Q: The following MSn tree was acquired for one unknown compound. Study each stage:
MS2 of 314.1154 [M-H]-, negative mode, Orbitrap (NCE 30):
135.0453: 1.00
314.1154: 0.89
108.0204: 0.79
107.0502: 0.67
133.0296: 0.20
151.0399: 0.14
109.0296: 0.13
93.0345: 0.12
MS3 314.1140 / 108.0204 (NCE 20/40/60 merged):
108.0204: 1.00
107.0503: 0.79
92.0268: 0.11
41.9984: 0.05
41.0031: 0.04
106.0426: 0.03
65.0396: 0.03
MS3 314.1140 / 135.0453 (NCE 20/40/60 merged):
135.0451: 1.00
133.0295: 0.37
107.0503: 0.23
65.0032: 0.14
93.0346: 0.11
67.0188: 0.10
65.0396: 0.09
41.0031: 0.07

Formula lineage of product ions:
C16H16N3O4-, minus C12H14O3 gives C4H2N3O-
C16H16N3O4-, minus C8H9N3O2 gives C8H7O2-
formula: C16H17N3O4
smiles: O=C(Cc1ccc2c(c1)OCO2)Nc1cnn(C2CCOC2)c1
